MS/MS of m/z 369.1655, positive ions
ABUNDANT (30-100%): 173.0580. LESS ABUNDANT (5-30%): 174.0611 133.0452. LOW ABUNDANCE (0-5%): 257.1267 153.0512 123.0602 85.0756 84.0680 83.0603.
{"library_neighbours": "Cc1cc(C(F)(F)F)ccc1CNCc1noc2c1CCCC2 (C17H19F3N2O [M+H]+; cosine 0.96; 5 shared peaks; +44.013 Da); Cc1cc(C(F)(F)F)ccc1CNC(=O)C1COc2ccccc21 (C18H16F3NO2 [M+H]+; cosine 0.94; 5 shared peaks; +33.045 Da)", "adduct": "[M+H]+", "candidate_formulas": "C13H29ClN6S2 (-0.4 ppm), C16H19F3N6O (+2.7 ppm), C26H24S (-4.5 ppm), C11H26ClN8O2P (-6.1 ppm), C18H28ClF3S (+8.1 ppm); 79 CHNOPSFCl formulas within 10 ppm", "formula": "C16H19F3N6O", "fragments": "153.0512 C9H7F2+; 133.0452 C9H6F+", "smiles": "Cc1cc(C(F)(F)F)ccc1CN1CCN(C(=O)Cn2cnnn2)CC1", "name": "1-(4-{[2-methyl-4-(trifluoromethyl)phenyl]methyl}piperazin-1-yl)-2-(1H-1,2,3,4-tetrazol-1-yl)ethan-1-one", "instrument": "Bruker timsTOF Pro 2", "collision_energy": "40 eV", "ccs": "182.1"}
